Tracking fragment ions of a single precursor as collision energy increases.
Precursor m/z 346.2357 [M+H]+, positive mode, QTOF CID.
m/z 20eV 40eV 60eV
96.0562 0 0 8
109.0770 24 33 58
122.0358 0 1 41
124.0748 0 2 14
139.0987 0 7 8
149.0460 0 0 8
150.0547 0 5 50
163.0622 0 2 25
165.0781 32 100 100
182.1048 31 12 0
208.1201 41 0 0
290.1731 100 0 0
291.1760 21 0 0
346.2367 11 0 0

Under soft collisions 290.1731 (C13H20N7O+) leads; under hard collisions 165.0781 (C7H9N4O+) leads.
1. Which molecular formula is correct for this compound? C17H27N7O
2. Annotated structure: Cc1nn(C(C)(C)C)cc1C(C)NC(=O)Nc1cnc(N(C)C)nc1
